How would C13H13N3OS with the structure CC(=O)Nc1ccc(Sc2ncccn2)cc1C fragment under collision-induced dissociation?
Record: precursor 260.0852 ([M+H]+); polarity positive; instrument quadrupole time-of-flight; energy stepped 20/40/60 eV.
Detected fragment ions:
strong (>30%): 106.065 107.073 185.095 218.076 260.086
medium (5-30%): 77.039 138.038 159.093 184.088 201.049 242.075
weak (<5%): 79.054 94.065 132.071 145.076 157.077 165.048 168.069 201.103
CCS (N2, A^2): 158.1
